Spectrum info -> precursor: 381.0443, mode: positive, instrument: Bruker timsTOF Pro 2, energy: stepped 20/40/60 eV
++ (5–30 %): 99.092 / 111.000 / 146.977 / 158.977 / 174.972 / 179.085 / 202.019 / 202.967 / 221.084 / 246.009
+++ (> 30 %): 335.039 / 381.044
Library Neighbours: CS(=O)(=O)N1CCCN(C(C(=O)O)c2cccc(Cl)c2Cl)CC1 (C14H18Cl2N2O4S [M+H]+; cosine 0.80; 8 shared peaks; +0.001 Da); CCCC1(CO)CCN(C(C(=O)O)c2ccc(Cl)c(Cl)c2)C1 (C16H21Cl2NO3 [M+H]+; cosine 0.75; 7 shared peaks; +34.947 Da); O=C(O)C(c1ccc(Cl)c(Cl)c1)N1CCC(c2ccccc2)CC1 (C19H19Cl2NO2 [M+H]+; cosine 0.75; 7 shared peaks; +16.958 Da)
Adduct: [M+H]+
Candidate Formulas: C15H13ClF4N2OS (-0.8 ppm), C10H21O9PS2 (+1.5 ppm), C14H18Cl2N2O4S (+1.6 ppm), C14H11F3O9 (+4.0 ppm), C14H18Cl2F4OS (-5.6 ppm); 202 CHNOPSFCl formulas within 10 ppm
Formula: C14H18Cl2N2O4S
Smiles: CC1CN(C(C(=O)O)c2cccc(Cl)c2Cl)CCN1S(C)(=O)=O
Name: 2-(2,3-dichlorophenyl)-2-[(3R)-4-methanesulfonyl-3-methylpiperazin-1-yl]acetic acid
